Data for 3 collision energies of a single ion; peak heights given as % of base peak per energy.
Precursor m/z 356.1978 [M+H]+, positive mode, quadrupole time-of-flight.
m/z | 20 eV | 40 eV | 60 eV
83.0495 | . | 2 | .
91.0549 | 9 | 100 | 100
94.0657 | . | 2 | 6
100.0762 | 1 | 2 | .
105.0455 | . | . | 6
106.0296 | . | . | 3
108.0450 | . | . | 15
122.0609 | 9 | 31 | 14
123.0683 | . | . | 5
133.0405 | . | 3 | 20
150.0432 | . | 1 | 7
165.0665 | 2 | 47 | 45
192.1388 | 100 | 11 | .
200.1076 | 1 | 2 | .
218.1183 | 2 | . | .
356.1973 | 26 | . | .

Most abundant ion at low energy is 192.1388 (C12H18NO+); at high energy it is 91.0549 (C7H7+).
1. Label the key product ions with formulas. 192.1388 C12H18NO+; 165.0665 C8H9N2O2+; 133.0405 C7H5N2O+; 122.0609 C7H8NO+; 108.0450 C6H6NO+; 91.0549 C7H7+
2. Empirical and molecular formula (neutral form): C20H25N3O3
3. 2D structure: COc1ccc(CNC(=O)N(Cc2ccccc2)CC2CCCO2)cn1
